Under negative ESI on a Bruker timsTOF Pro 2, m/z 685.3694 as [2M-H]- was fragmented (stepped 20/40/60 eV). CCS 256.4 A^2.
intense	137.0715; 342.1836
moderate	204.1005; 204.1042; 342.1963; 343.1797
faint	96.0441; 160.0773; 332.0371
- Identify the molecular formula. C19H25N3O3
- Calculated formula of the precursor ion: C38H49N6O6-
- Fragment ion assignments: 342.1836 C19H24N3O3-; 204.1042 C12H14NO2-; 137.0715 C7H9N2O-
- Annotated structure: Cc1n[nH]c(C)c1C1COCCN1C(=O)c1ccc(C(C)C)cc1O
